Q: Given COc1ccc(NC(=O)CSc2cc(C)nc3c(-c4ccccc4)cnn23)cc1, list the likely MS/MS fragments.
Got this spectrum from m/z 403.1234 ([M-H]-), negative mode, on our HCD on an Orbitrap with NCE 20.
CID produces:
403.1218	2	C22H19N4O2S-
329.1396	100
254.0744	91	C14H12N3S-
240.0588	57	C13H10N3S-
224.0818	5
208.0868	6	C13H10N3-
194.0269	2	C9H8NO2S-
